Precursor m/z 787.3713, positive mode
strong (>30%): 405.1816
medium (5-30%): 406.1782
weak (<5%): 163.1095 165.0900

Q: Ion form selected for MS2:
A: [2M+Na]+
Q: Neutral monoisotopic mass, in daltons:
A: 382.1893
Q: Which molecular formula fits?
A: C22H26N2O4
Q: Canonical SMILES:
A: COc1cc(C)c(CN(C)C(=O)c2ccc3c(c2)CCCC(=O)N3)cc1OC
Q: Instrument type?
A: Bruker timsTOF Pro 2
Q: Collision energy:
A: 20/40/60 eV combined
Q: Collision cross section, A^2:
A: 278.4
